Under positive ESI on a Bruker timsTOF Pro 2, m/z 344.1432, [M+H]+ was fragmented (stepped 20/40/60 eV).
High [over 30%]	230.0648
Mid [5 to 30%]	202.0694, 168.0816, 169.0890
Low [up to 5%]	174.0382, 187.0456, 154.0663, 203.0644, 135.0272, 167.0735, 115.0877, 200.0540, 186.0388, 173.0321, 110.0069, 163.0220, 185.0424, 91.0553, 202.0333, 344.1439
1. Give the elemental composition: C18H21N3O2S
2. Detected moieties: amide, lactam, thiophene
3. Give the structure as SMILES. O=C1CCN(C(=O)c2c(-n3cccc3)sc3c2CCCC3)CCN1
4. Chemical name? 1-[2-(1H-pyrrol-1-yl)-4,5,6,7-tetrahydro-1-benzothiophene-3-carbonyl]-1,4-diazepan-5-one
